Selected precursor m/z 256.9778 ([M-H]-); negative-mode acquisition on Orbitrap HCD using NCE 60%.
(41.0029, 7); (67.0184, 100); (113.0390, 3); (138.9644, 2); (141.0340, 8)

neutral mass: 257.9850
candidate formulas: C11H8Cl2O3 (+0.1 ppm), C9H10Cl2F2S (+0.9 ppm), C12H3ClF4 (-3.3 ppm), C5H9Cl2N4O2P (+4.1 ppm), C8H9Cl2FO4 (-4.3 ppm); 16 CHNOPSFCl formulas within 5 ppm
formula: C11H8Cl2O3
fragments: 141.0340 C10H5O-; 67.0184 C4H3O-; 41.0029 C2HO-
smiles: C(=O)(c1ccc(Cl)c(Cl)c1)C1CC1C(=O)O
